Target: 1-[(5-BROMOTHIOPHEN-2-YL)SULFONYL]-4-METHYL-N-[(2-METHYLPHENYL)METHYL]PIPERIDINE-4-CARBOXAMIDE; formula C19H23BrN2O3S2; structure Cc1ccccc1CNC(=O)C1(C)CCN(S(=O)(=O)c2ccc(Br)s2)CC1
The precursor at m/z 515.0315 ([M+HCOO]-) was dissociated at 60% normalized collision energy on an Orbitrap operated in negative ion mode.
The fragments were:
intense (above 30% of base peak) | 44.9977 80.9798 159.9523 160.9057 239.8784
moderate (5-30%) | 78.9183 94.9829 389.0987
